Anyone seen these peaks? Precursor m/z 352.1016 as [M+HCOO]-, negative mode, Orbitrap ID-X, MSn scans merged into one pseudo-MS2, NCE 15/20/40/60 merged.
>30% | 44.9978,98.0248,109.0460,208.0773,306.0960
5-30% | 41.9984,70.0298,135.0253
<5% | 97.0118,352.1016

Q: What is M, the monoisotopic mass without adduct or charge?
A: 307.1042
Q: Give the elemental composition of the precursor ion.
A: C17H19FNO4S-
Q: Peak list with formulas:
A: 306.0960 C16H17FNO2S-; 135.0253 C8H4FO-; 109.0460 C7H6F-; 98.0248 C4H4NO2-; 70.0298 C3H4NO-; 41.9984 CNO-
Q: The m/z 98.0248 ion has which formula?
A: C4H4NO2-
Q: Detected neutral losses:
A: CH2O2 (formic acid from the adduct) to 306.0960
Q: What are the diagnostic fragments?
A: 41.9984 = cyanate
Q: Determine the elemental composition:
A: C16H18FNO2S
Q: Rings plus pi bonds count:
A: 8
Q: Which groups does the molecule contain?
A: amide; alcohol; benzene ring; thiophene; aryl fluoride
Q: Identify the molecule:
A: 2-(4-fluorophenyl)-N-{2-hydroxy-2-[(thiophen-3-yl)methyl]propyl}acetamide
Q: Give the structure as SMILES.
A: CC(O)(CNC(=O)Cc1ccc(F)cc1)Cc1ccsc1
